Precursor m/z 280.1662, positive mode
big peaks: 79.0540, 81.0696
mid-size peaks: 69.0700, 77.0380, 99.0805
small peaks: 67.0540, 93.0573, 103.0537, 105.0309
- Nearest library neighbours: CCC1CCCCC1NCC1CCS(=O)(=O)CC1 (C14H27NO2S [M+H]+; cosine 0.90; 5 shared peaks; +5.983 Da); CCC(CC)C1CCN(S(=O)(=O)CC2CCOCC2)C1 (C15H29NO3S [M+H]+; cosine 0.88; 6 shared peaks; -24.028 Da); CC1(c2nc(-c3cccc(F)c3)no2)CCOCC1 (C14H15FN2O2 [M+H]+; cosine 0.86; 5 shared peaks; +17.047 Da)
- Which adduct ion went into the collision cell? [M+H]+
- Suggest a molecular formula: C14H21N3O3
- For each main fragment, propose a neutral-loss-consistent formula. 99.0805 C6H11O+; 81.0696 C6H9+; 79.0540 C6H7+; 77.0380 C6H5+; 69.0700 C5H9+
- Total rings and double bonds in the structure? 6
- Present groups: amide
- What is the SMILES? CN(Cc1noc(C2CC2)n1)C(=O)C1(C)CCOCC1
- Give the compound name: N-[(5-cyclopropyl-1,2,4-oxadiazol-3-yl)methyl]-N,4-dimethyloxane-4-carboxamide
- Instrument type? Bruker timsTOF Pro 2
- CE: 60 eV
- CCS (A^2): 160.3
